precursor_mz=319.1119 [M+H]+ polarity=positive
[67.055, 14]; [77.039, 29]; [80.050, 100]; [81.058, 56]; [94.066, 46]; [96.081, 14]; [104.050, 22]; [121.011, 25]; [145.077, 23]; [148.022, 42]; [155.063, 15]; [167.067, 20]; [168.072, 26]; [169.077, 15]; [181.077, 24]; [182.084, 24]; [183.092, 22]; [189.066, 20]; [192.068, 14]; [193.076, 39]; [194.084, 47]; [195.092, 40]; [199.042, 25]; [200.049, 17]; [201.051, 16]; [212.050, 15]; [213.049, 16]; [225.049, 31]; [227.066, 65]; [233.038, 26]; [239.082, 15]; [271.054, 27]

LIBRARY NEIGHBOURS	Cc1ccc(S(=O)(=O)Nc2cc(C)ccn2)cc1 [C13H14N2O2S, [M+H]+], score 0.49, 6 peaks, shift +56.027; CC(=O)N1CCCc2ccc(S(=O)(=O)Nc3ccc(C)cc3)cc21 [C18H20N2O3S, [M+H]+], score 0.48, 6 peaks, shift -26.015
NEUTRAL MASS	318.1038
FORMULA	C16H18N2O3S
FRAGMENTS	271.054 C14H11N2O2S+; 233.038 C11H9N2O2S+; 227.066 C13H11N2S+; 225.049 C13H9N2S+; 121.011 C7H5S+
GROUPS	carboxylic acid; methoxy; thiophene; pyrimidine
SMILES	COCc1csc(C=Cc2ncc(C(=O)O)c(C(C)C)n2)c1
INSTRUMENT	Bruker timsTOF Pro 2
COLLISION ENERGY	60 eV
CCS	185.1
